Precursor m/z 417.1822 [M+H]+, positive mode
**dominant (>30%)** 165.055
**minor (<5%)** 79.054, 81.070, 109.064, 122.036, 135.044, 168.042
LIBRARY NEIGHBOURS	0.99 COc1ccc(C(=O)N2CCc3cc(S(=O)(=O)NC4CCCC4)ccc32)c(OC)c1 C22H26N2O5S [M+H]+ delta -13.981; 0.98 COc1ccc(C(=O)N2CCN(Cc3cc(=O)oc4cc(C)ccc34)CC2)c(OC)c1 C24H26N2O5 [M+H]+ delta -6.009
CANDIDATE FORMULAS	C22H25FN2O5 (+0.4 ppm), C18H29F4O4P (+2.3 ppm), C13H24F4N8OS (+4.6 ppm); 68 CHNOPSFCl formulas within 5 ppm
FORMULA	C22H25FN2O5
FRAGMENTS	165.055 C9H9O3+
RDBE	11
SMILES	COc1ccc(C(=O)NC2CCCC(OC(=O)Nc3ccc(F)cc3)C2)c(OC)c1
INSTRUMENT	Orbitrap ID-X
COLLISION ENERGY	NCE 60
